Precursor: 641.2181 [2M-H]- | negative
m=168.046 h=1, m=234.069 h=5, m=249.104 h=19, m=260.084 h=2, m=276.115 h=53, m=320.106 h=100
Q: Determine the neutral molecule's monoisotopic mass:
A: 321.1125
Q: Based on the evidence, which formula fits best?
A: C15H16FN3O4
Q: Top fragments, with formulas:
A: 320.106 C15H15FN3O4-; 276.115 C14H15FN3O2-; 234.069 C11H9FN3O2-
Q: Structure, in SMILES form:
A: COc1cc(C(=O)Nc2cnn(C(C)(C)C(=O)O)c2)ccc1F
Q: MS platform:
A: Bruker timsTOF Pro 2
Q: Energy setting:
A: 40 eV
Q: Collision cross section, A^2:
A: 253.0
